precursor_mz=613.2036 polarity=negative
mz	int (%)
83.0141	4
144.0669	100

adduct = [2M-H]-
neutral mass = 307.1056
formula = C15H17NO6
fragments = 144.0669 C6H10NO3-; 83.0141 C4H3O2-
smiles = O=C(O)CC1COCCN1C(=O)Cc1ccc2c(c1)OCO2
instrument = Bruker timsTOF Pro 2
collision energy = 60 eV
ccs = 236.3
